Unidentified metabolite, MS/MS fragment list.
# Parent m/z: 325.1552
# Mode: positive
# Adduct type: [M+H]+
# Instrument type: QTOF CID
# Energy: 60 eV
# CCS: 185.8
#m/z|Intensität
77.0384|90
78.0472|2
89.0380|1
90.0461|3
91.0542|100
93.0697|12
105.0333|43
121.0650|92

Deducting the [M+H]+ adduct from the precursor gives 325.1552 - 1.0073 = 324.1479 Da.
Elemental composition C19H20N2O3 (+1.6 ppm, RDBE 11), picked from 42 formulas within 10 ppm.
Main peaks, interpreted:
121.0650 C8H9O+, loss of C11H12N2O2
105.0333 C7H5O+, loss of C12H16N2O2
93.0697 C7H9+, loss of C12H12N2O3
91.0542 C7H7+, loss of C12H14N2O3; benzyl/tropylium
90.0461 C7H6+, loss of C12H15N2O3
77.0384 C6H5+, loss of C13H16N2O3; phenyl
Pieces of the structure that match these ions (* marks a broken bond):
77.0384 *c1ccccc1
The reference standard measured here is 2-[(3,5-dimethylphenoxy)methyl]-5-[methoxy(phenyl)methyl]-1,3,4-oxadiazole, C19H20N2O3, COC(c1ccccc1)c1nnc(COc2cc(C)cc(C)c2)o1.
